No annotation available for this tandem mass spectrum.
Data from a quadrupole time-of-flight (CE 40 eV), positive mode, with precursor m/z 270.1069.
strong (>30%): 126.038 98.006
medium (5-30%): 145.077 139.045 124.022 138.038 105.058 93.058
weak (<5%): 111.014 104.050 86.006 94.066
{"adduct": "[M+H]+", "formula": "C15H15N3S", "smiles": "N#CCc1ccc(NCc2cnc(C3CC3)s2)cc1"}
